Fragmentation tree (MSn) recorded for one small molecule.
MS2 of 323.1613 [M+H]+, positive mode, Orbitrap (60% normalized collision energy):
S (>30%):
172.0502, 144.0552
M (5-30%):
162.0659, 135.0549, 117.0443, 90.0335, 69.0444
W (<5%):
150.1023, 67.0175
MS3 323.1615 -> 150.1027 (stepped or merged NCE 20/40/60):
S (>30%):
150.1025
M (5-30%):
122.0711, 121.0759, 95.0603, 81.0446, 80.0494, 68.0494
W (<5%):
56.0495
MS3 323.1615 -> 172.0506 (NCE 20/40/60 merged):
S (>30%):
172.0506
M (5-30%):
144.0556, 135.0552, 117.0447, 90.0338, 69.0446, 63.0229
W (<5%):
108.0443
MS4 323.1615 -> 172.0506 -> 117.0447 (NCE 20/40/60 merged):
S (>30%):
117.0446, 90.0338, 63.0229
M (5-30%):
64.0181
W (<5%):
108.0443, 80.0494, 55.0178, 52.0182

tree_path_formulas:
C17H19N6O+ -(C9H7N3O)-> C8H12N3+
C17H19N6O+ -(C8H13N3)-> C9H6N3O+ -(C2HNO)-> C7H5N2+
Which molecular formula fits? C17H18N6O. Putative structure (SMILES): O=C(c1ccc(-n2cccn2)nc1)N1CCCC(c2ccn[nH]2)C1.
